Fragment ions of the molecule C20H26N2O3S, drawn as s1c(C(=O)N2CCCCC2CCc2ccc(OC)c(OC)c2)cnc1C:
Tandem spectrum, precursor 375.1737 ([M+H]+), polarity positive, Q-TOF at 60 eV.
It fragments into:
77.039  3% <C6H5+>
79.055  2% <C6H7+>
84.082  5% <C5H10N+>
90.047  4% <C7H6+>
91.055  7% <C7H7+>
98.007  85% <C4H4NS+>
100.022  3% <C4H6NS+>
103.055  3% <C8H7+>
106.042  3% <C7H6O+>
107.050  30% <C7H7O+>
108.057  11% <C7H8O+>
112.077  2% <C6H10NO+>
118.042  3% <C8H6O+>
126.002  36% <C5H4NOS+>
135.045  13% <C8H7O2+>
136.053  10% <C8H8O2+>
136.077  6% <C8H10NO+>
145.066  3% <C10H9O+>
146.073  2% <C10H10O+>
151.076  100% <C9H11O2+>
